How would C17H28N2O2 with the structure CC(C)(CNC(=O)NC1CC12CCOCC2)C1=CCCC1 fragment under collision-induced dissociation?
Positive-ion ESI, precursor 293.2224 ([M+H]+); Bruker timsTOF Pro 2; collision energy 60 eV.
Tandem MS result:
67.055(11) / 77.039(73) / 79.055(57) / 80.050(17) / 81.071(100) / 82.066(33) / 83.050(12) / 83.086(10) / 91.055(44) / 93.071(33) / 94.066(15) / 95.074(21) / 108.081(10) / 109.102(17) / 110.097(19) / 111.081(48)
